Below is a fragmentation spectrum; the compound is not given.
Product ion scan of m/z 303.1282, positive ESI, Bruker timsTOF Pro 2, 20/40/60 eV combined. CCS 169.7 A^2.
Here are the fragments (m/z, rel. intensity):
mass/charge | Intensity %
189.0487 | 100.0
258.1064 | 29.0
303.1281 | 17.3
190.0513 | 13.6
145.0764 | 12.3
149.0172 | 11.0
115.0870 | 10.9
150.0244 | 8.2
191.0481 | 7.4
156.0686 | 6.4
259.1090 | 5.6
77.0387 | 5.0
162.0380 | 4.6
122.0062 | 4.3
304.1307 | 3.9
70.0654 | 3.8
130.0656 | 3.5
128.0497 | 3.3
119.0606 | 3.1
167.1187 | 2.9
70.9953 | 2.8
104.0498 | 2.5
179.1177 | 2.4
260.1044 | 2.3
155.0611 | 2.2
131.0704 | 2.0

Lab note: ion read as [M+H]+, so M = 303.1282 - 1.0073 = 302.1209 Da.
My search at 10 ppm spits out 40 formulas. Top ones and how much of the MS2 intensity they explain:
C15H18N4OS +2.6 ppm, 86%
C14H20ClFN2O2 +3.9 ppm, 76%
C13H20FN2O3P +4.5 ppm, 83%
C8H15FN10S +7.7 ppm, 69%
Flag: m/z 122.0062 has no C13H20FN2O3P-derived formula; C15H18N4OS gives C6H4NS+.
Best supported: C15H18N4OS, mass error +2.6 ppm, RDBE 9.
Sub-formulas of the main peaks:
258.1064 C14H16N3S+, loss of formamide (or NH3 + CO) (CH3NO)
189.0487 C10H9N2S+, loss of C5H10N2O
150.0244 C7H6N2S+, loss of C8H13N2O
149.0172 C7H5N2S+, loss of C8H14N2O
115.0870 C5H11N2O+, loss of C10H8N2S
Record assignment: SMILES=NC(=O)C1CCCN1Cc1csc(Nc2ccccc2)n1; formula=C15H18N4OS
